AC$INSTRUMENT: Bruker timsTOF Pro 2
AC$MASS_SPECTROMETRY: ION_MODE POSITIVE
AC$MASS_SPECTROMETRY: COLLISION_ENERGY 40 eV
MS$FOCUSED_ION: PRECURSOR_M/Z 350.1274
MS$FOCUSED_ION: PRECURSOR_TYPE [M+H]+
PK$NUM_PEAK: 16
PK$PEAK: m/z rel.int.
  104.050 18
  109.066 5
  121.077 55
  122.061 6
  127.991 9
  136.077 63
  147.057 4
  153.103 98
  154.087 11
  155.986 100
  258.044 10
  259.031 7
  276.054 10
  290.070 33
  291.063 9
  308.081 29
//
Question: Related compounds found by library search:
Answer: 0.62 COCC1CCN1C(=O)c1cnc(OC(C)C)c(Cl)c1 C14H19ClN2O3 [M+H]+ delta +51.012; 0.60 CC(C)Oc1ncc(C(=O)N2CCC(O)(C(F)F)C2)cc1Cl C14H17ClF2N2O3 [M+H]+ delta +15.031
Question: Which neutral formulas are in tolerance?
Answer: C12H23ClF3N3OS (-0.3 ppm), C12H17F2N5O5 (+1.0 ppm), C17H20ClN3O3 (+2.3 ppm), C9H24ClN5O5S (+4.2 ppm), C10H19N7O5S (+9.4 ppm); 81 CHNOPSFCl formulas within 10 ppm
Question: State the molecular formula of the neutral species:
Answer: C17H20ClN3O3
Question: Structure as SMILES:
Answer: COCCc1ccnc(NC(=O)c2cnc(OC(C)C)c(Cl)c2)c1
